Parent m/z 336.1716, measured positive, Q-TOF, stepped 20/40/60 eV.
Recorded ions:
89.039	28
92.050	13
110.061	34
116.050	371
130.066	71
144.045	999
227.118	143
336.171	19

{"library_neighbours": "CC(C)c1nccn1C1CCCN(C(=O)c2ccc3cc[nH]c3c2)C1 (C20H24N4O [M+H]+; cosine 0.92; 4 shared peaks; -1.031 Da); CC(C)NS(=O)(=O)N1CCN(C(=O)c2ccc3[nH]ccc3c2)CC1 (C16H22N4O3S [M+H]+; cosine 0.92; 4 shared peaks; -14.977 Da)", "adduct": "[M+H]+", "neutral_mass": "335.1634", "candidate_formulas": "C15H24F3N3S (+0.1 ppm), C20H21N3O2 (+2.8 ppm), C16H27ClFNO3 (-6.0 ppm); 36 CHNOPSFCl formulas within 10 ppm", "formula": "C20H21N3O2", "fragments": "227.118 C14H15N2O+; 144.045 C9H6NO+; 130.066 C9H8N+; 116.050 C8H6N+; 110.061 C6H8NO+", "name": "4-{4-[(5-methylpyridin-2-yl)oxy]piperidine-1-carbonyl}-1H-indole", "smiles": "Cc1ccc(OC2CCN(C(=O)c3cccc4[nH]ccc34)CC2)nc1"}
